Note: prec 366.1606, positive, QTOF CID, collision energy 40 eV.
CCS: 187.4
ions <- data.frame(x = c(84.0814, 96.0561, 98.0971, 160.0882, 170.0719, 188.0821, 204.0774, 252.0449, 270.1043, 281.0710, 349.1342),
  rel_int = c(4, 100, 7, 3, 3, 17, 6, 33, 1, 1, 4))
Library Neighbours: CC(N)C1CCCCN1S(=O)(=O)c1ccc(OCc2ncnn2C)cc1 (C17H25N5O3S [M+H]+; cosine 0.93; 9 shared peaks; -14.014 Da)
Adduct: [M+H]+
Candidate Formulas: C16H20F5N3O (+1.8 ppm), C16H29ClNO4P (+2.9 ppm), C16H23N5O3S (+3.2 ppm), C16H23F4N3S (-4.3 ppm), C19H19F4N3 (+5.0 ppm); 70 CHNOPSFCl formulas within 10 ppm
Formula: C16H23N5O3S
Smiles: c1cc(OCc2ncnn2C)ccc1S(=O)(=O)N1CCCCC1CN
